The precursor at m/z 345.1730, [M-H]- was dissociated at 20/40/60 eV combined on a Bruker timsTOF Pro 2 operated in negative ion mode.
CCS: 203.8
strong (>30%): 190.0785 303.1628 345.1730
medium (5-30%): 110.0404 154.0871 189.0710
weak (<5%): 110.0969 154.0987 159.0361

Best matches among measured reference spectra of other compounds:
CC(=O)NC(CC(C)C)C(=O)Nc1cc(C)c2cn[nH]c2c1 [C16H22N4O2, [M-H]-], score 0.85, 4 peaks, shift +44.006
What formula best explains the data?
C18H23FN4O2
Assigned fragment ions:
303.1628 C16H20FN4O-; 190.0785 C10H9FN3-; 154.0871 C8H12NO2-
Annotated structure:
c1(-n2nc(NC(=O)C(CC(C)C)NC(C)=O)cc2C)cccc(F)c1
Name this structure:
(2S)-2-acetamido-N-[1-(3-fluorophenyl)-5-methyl-1H-pyrazol-3-yl]-4-methylpentanamide
